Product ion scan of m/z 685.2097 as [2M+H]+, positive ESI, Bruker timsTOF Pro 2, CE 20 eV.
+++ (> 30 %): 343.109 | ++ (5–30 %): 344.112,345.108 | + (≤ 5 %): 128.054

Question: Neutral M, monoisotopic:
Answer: 342.1014
Question: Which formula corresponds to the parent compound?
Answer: C16H17F3N2OS
Question: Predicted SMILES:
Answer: CC(NC(=O)NCCc1cccs1)c1cccc(C(F)(F)F)c1
